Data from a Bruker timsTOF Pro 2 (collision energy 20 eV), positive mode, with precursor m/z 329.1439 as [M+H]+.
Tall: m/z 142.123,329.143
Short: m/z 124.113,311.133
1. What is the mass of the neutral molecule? 328.1354
2. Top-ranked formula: C16H22ClFN2O2
3. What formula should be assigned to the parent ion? C16H23ClFN2O2+
4. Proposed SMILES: CCC1(CO)CCCN1CCC(=O)Nc1ccc(Cl)cc1F
